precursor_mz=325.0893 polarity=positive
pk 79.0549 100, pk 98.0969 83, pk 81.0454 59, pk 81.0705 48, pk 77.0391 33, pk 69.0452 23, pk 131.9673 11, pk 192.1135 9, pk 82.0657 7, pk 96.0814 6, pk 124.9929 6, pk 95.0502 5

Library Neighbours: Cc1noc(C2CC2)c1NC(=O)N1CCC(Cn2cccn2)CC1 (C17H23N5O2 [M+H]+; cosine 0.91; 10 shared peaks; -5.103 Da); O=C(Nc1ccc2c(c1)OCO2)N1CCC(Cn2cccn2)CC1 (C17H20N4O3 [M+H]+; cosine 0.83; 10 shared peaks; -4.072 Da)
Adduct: [M+H]+
Candidate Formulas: C14H17ClN4OS (+2.7 ppm), C14H16F4O2S (+4.0 ppm), C12H16F3N2O3P (-9.4 ppm); 78 CHNOPSFCl formulas within 10 ppm
Formula: C14H17ClN4OS
Fragments: 192.1135 C10H14N3O+; 131.9673 C4H3ClNS+; 98.0969 C6H12N+; 81.0705 C6H9+; 81.0454 C4H5N2+; 79.0549 C6H7+; 77.0391 C6H5+; 69.0452 C3H5N2+
Rdbe: 8
Smiles: C1CN(C(=O)Nc2ccsc2Cl)CCC1Cn1cccn1
Instrument: Bruker timsTOF Pro 2
Collision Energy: 60 eV
Ccs: 168.8
